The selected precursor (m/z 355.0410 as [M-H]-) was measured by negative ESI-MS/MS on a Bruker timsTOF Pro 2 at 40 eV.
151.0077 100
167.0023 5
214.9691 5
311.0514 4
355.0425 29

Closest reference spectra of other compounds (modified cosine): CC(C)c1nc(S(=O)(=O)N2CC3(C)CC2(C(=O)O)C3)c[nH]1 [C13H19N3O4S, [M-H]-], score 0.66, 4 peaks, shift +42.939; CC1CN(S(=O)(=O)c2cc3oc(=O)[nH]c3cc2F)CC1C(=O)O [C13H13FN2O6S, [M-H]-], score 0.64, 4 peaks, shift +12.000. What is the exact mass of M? 356.0478. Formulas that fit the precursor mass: C10H10ClFN10S (-0.1 ppm), C14H13FN2O6S (+1.2 ppm), C17H10ClFN4O2 (+1.8 ppm), C11H18Cl2F4N2S (-5.9 ppm), C20H17ClS2 (+6.3 ppm); 155 CHNOPSFCl formulas within 10 ppm. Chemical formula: C14H13FN2O6S. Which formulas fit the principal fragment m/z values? 311.0514 C13H12FN2O4S-, 214.9691 C7H2FNO4S-. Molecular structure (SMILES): O=C(O)C1CC2CCC1N2S(=O)(=O)c1cc2oc(=O)[nH]c2cc1F.
